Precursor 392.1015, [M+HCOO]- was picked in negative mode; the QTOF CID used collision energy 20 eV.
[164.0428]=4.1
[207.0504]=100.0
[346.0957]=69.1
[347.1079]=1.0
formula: C13H16F3N5OS
fragments: 346.0957 C13H15F3N5OS-, 207.0504 C6H6F3N4O-
smiles: N(C(=O)NCCc1ncc(CC)s1)c1cnn(CC(F)(F)F)c1
